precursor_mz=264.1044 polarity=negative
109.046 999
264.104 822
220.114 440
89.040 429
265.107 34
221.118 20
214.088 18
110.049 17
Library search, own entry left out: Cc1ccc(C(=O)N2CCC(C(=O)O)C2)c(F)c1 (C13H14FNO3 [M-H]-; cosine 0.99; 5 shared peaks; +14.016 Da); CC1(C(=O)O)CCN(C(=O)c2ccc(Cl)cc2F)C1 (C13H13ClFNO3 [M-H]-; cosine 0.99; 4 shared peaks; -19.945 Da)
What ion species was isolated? [M-H]-
Formula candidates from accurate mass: C14H16FNO3 (+1.0 ppm), C12H18F3NS (+1.8 ppm), C11H17F2NO4 (-3.3 ppm), C17H15NO2 (+5.3 ppm), C9H19N3O4S (+7.7 ppm); 16 CHNOPSFCl formulas within 10 ppm
Which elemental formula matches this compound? C14H16FNO3
Proposed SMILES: Cc1ccc(C(=O)N2CCC(C)(C(=O)O)C2)c(F)c1
MS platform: Bruker timsTOF Pro 2
Energy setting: stepped 20/40/60 eV
Collision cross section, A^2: 166.6
